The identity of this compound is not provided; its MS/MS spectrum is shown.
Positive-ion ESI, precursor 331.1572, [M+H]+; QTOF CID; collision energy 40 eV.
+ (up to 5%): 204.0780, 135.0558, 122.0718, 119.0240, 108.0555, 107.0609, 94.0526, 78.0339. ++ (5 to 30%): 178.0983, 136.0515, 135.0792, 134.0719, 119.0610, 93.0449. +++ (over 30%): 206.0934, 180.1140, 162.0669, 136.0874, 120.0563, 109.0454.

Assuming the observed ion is [M+H]+, M is 331.1572 - 1.0073 = 330.1499 Da.
Of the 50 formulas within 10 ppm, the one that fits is C17H19FN4O2 (+2.2 ppm, RDBE 10).
Fragment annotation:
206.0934 C10H12N3O2+, loss of C7H8FN
136.0874 C7H10N3+, loss of C10H10FNO2
109.0454 C7H6F+, loss of C10H14N4O2; fluorobenzyl
94.0526 C5H6N2+, loss of C12H14FN2O2
93.0449 C5H5N2+, loss of C12H15FN2O2
Explained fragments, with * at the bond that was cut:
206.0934 *C(=O)Nc1cccnc1N1CCOCC1
109.0454 *Cc1cccc(F)c1
94.0526 *Nc1cccnc1*
93.0449 *Nc1cccnc1*
Pretty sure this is 3-[(3-fluorophenyl)methyl]-1-[2-(morpholin-4-yl)pyridin-3-yl]urea, C17H19FN4O2, SMILES O=C(NCc1cccc(F)c1)Nc1cccnc1N1CCOCC1.
